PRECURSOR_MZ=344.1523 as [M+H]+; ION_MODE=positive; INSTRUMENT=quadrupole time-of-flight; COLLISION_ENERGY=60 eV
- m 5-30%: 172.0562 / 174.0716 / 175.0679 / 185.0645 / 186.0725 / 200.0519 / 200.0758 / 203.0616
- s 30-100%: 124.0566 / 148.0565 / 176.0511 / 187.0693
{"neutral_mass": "343.1445", "precursor_ion": "C17H19FN5O2+", "fragments": "176.0511 C10H7FNO+; 148.0565 C9H7FN+; 124.0566 C7H7FN+", "formula": "C17H18FN5O2", "rdbe": "11", "groups": "amide, benzene ring, aryl fluoride", "smiles": "NC(=O)Cn1cc(C(=O)N2CC3(CCCC3)c3c(F)cccc32)nn1"}
